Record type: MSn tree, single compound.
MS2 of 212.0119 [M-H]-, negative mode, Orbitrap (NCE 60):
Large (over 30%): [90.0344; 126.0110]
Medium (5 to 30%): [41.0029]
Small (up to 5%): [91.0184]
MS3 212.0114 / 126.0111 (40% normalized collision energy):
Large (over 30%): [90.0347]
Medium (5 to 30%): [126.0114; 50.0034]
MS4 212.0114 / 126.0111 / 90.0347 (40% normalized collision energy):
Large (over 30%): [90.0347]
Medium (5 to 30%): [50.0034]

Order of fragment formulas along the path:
C9H7ClNO3-, minus C3H2O3 gives C6H5ClN-, minus ClH gives C6H4N-
FORMULA	C9H8ClNO3
SMILES	CC(=O)Nc1c(Cl)cccc1C(=O)O
